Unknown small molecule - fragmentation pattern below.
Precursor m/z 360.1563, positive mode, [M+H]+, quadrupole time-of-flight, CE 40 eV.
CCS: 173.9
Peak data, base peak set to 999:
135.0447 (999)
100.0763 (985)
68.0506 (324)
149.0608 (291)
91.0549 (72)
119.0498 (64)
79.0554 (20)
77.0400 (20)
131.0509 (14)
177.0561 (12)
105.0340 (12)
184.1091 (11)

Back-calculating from [M+H]+, 360.1563 - 1.0073 yields a neutral mass of 359.1490 Da.
Against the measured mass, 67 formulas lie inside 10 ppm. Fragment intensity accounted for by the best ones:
C11H21N9O3S +0.6 ppm, 100%
C15H22FN3O6 -0.7 ppm, 100%
C16H26NO6P -2.1 ppm, 100%
C18H21N3O5 +2.5 ppm, 100%
Parsimony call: C18H21N3O5 (+2.5 ppm, RDBE 10) beats C11H21N9O3S, which covers the fragments equally but needs more heteroatom kinds.
Working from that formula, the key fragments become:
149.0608 C9H9O2+, loss of C9H13N3O3
135.0447 C8H7O2+, loss of C10H15N3O3
119.0498 C8H7O+, loss of C10H15N3O4
100.0763 C5H10NO+, loss of C13H12N2O4
91.0549 C7H7+, loss of C11H15N3O5; benzyl/tropylium
68.0506 C4H6N+, loss of C14H16N2O5
Observed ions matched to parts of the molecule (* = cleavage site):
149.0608 *CCc1cccc2c1OCO2
135.0447 *Cc1cccc2c1OCO2
100.0763 *C1CC(OC)CN1*
The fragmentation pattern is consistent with c1(CCC(=O)N2CC(OC)CC2c2nc(C)no2)cccc2c1OCO2, formula C18H21N3O5.
